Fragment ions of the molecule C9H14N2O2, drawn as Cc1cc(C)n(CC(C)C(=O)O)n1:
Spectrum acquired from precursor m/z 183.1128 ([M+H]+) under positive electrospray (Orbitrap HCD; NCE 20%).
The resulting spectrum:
165.102 100 C9H13N2O+
69.033 80 C4H5O+
183.113 61 C9H15N2O2+
97.076 5 C5H9N2+
109.076 4 C6H9N2+
